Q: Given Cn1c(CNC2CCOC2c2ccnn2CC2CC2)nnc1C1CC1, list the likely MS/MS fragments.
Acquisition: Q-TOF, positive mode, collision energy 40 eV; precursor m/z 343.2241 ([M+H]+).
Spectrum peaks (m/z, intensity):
strong (>30%): 124.0876 [C6H10N3+]
medium (5-30%): 135.0924 [C8H11N2+] 136.0876 [C7H10N3+] 178.1345 [C10H16N3+]
weak (<5%): 68.0505 [C4H6N+] 81.0457 [C4H5N2+] 82.0659 [C5H8N+] 107.0612 [C6H7N2+] 138.1031 [C7H12N3+] 148.0876 [C8H10N3+] 220.1453 [C12H18N3O+]
Ion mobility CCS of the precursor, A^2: 179.3
